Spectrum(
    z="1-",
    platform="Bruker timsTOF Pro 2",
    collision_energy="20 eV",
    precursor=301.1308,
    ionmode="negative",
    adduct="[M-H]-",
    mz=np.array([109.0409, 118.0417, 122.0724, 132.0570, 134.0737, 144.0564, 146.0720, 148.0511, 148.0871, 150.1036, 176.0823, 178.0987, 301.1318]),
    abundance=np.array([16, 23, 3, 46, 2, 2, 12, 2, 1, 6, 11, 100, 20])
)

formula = C15H18N4O3
smiles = c1ccc(NC(=O)NCc2ccoc2)c(N2CCOCC2)n1
